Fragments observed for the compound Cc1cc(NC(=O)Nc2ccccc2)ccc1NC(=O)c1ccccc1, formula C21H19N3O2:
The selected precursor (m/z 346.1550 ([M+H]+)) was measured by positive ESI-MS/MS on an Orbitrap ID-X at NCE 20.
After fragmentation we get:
dominant [> 30 %]: 253.0970, 346.1544 | intermediate [5–30 %]: 94.0649, 227.1177 | minor [≤ 5 %]: 105.0337, 225.1021
